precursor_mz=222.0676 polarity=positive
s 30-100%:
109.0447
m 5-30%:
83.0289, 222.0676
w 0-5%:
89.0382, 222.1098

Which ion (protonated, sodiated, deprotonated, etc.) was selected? [M+H]+. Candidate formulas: C11H12NO2P (-1.1 ppm), C10H8FN3O2 (+1.2 ppm), C12H12ClNO (-1.9 ppm), C7H12ClF4N (+4.0 ppm); 6 CHNOPSFCl formulas within 5 ppm. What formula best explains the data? C10H8FN3O2. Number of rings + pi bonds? 8. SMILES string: O=C(O)c1cn(Cc2cccc(F)c2)nn1. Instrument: Orbitrap ID-X. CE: merged NCE 20/30/60.
